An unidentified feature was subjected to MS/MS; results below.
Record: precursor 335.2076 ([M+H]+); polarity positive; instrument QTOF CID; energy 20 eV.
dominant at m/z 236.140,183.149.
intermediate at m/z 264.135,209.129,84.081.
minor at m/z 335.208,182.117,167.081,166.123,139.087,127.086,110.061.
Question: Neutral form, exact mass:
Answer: 334.2005
Question: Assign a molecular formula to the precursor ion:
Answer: C17H27N4O3+
Question: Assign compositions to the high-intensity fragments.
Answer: 264.135 C13H18N3O3+; 236.140 C12H18N3O2+; 183.149 C10H19N2O+
Question: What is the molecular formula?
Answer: C17H26N4O3
Question: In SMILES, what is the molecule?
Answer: CCc1onc(C)c1NC(=O)NC1(C(=O)NCC2CC2)CCCC1
